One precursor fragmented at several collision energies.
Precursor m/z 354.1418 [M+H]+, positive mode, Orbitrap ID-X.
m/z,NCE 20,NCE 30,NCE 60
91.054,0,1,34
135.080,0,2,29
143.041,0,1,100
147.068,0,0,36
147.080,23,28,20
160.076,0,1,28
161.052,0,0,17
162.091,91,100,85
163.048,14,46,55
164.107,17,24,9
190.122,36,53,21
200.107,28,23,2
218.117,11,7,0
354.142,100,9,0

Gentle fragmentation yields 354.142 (C17H19F3N3O2+) as the main ion, while stronger fragmentation makes 143.041 (C6H5F2N2+) the main ion.
Fragments: 218.117 C13H16NO2+; 200.107 C13H14NO+; 190.122 C12H16NO+; 164.107 C10H14NO+; 163.048 C6H6F3N2+; 162.091 C10H12NO+; 160.076 C10H10NO+; 147.080 C10H11O+
Formula: C17H18F3N3O2
Smiles: COc1cccc2c1CN(C(=O)C(C)n1ccc(C(F)(F)F)n1)CC2
